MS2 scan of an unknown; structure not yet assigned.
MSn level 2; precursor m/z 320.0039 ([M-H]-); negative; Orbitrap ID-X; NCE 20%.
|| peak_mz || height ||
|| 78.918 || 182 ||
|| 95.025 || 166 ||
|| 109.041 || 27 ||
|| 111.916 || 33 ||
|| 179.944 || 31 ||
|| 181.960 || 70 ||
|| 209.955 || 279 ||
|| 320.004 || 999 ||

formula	C13H12BrN3O2
name	N-[(3-BROMOPHENYL)METHYL]-2-METHOXYPYRIMIDINE-5-CARBOXAMIDE
smiles	COc1ncc(C(=O)NCc2cccc(Br)c2)cn1
